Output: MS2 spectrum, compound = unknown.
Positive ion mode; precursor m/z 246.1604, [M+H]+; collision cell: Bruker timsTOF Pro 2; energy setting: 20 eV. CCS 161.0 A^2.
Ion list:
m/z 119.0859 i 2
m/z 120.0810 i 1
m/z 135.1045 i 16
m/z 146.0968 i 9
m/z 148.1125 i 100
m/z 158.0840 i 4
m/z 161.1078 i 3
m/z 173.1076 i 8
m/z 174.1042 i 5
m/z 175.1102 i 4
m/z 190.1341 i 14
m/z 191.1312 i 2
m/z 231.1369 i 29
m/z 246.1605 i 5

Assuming [M+H]+, subtracting the adduct gives 246.1604 - 1.0073 = 245.1531 Da for the neutral.
How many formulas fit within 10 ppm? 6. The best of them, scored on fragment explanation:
C14H19N3O +1.3 ppm, 100%
C9H19F4N3 +6.6 ppm, 15%
C7H16FN9 +7.6 ppm, 81%
Highest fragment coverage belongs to C14H19N3O, which deviates by +1.3 ppm and has RDBE 7.
Product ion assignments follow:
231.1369 C13H17N3O+, loss of a methyl radical (CH3)
190.1341 C11H16N3+, loss of C3H4O
174.1042 C10H12N3+, loss of C4H8O
148.1125 C10H14N+, loss of C4H6N2O
146.0968 C10H12N+, loss of C4H8N2O
135.1045 C9H13N+, loss of C5H7N2O
Annotated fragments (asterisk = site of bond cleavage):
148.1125 *CNc1c(C)cc(C)cc1C
146.0968 *CNc1c(C)cc(C)cc1C
135.1045 *Nc1c(C)cc(C)cc1C
With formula C14H19N3O, the structure that explains the spectrum is c1(C)cc(C)cc(C)c1NCc1noc(CC)n1.
